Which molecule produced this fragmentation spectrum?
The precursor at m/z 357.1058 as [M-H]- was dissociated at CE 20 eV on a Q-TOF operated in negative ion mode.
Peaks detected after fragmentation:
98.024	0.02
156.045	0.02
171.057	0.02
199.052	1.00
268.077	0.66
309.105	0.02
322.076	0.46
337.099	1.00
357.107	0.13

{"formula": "C19H16F2N2O3", "smiles": "C1(=O)CCC(=O)N1c1ccc(C(=O)NC(C)c2ccc(F)cc2F)cc1"}
